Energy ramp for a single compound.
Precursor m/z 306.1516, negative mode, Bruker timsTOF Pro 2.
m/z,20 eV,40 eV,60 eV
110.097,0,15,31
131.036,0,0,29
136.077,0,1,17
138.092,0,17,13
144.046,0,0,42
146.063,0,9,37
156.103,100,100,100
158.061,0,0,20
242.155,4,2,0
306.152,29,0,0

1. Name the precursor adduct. [M-H]-
2. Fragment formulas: 158.061 C10H8NO-; 156.103 C8H14NO2-; 144.046 C9H6NO-; 138.092 C8H12NO-; 136.077 C8H10NO-; 131.036 C8H5NO-; 110.097 C7H12N-
3. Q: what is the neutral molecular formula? C17H22FNO3
4. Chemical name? 3-{1-[2-(2-fluorophenyl)propanoyl]piperidin-2-yl}propanoic acid
5. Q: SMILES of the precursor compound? CC(C(=O)N1CCCCC1CCC(=O)O)c1ccccc1F
